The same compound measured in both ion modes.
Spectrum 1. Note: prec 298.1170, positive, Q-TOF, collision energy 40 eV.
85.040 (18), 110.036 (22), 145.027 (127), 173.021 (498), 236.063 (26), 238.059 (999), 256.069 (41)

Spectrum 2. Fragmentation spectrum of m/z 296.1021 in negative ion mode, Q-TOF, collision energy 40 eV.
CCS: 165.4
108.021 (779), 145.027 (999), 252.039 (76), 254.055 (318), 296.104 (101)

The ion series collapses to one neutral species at 297.1097 from 298.1170 as [M+H]+, 297.1094 from 296.1021 as [M-H]-.
formula	C14H14F3N3O
fragments	from the [M+H]+ precursor, 256.069 C11H9F3N3O+, 238.059 C11H7F3N3+, 173.021 C8H4F3O+, 145.027 C7H4F3+
smiles	CC(C)n1nccc1NC(=O)c1cccc(C(F)(F)F)c1
name	N-[1-(propan-2-yl)-1H-pyrazol-5-yl]-3-(trifluoromethyl)benzamide
